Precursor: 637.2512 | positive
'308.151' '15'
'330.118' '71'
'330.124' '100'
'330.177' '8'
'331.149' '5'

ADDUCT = [2M+Na]+
FORMULA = C18H17N3O2
INSTRUMENT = Bruker timsTOF Pro 2
COLLISION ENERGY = 40 eV
CCS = 245.4
